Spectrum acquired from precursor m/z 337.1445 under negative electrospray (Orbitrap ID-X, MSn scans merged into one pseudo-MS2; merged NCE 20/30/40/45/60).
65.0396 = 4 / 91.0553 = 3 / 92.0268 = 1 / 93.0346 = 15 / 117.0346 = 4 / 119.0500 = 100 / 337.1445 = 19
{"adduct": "[M-H]-", "neutral_mass": "338.1518", "formula": "C21H22O4", "fragments": "119.0500 C8H7O-; 117.0346 C8H5O-; 93.0346 C6H5O-", "class": "Phenylpropanoids and polyketides > Linear 1,3-diarylpropanoids", "np_class": "Shikimates and Phenylpropanoids; Flavonoids; Chalcones", "groups": "ketone, phenol, methoxy, benzene ring, prenyl", "smiles": "COc1ccc(C(=O)C=Cc2ccc(O)cc2)c(O)c1CC=C(C)C", "name": "4-Hydroxyderricin", "main_family": "Apiaceae"}
